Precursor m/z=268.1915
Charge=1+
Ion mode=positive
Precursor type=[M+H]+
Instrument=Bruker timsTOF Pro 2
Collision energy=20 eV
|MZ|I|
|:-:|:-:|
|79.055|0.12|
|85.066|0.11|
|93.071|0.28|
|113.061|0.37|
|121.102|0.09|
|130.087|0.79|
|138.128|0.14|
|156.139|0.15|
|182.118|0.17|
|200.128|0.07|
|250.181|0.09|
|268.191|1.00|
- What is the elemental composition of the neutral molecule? C15H25NO3
- Structural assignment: O=C(NC(C1CC1)C(CO)C1CC1)C1CCCOC1
